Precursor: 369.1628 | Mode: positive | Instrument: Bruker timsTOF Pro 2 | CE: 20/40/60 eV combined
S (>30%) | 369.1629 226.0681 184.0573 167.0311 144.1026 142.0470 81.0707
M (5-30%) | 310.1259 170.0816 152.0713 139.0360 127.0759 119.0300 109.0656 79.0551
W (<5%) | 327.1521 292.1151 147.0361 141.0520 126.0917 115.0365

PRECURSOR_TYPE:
[M+H]+
Annotated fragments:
226.0681 C11H10F2NO2+, 184.0573 C9H8F2NO+, 167.0311 C9H5F2O+, 144.1026 C7H14NO2+, 142.0470 C7H6F2N+, 139.0360 C8H5F2+, 127.0759 C7H11O2+, 81.0707 C6H9+
The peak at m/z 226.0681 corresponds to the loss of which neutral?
C7H13NO2
Identify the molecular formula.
C18H22F2N2O4
Number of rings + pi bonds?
8
Report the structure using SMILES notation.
CC(=O)NC(CC(=O)NC1CCC(C(=O)O)CC1)c1ccc(F)cc1F
